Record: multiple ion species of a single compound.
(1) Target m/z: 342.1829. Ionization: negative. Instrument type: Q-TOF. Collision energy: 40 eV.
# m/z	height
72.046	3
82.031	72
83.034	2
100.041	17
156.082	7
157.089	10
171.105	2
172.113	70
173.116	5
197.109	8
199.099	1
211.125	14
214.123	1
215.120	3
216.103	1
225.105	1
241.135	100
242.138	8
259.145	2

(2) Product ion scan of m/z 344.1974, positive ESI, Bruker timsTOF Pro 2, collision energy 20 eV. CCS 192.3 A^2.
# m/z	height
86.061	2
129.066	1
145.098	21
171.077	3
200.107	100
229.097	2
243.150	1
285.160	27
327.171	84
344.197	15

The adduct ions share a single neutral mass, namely 343.1902 from 342.1829 as [M-H]-, 343.1901 from 344.1974 as [M+H]+.
formula	C19H25N3O3
fragments	from the [M-H]- precursor, 241.135 C15H17N2O-, 211.125 C14H15N2-, 172.113 C12H14N-, 100.041 C4H6NO2-, 82.031 C4H4NO-
smiles	CC(C)(C)c1ccc2[nH]c(C(=O)N3CCOCC3CC(N)=O)cc2c1
name	2-[4-(5-tert-butyl-1H-indole-2-carbonyl)morpholin-3-yl]acetamide
